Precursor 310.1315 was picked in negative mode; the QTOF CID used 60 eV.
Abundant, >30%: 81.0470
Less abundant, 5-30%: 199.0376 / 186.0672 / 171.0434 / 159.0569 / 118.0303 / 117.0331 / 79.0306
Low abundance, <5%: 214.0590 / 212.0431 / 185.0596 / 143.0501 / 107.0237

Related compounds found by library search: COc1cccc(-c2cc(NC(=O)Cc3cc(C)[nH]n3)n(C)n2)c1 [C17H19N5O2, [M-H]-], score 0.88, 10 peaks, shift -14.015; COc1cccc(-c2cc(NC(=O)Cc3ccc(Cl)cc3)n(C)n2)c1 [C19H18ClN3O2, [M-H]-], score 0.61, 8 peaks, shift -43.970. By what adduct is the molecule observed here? [M-H]-. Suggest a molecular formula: C16H17N5O2. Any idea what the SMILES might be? COc1cccc(-c2cc(NC(=O)Cc3ccn[nH]3)n(C)n2)c1.
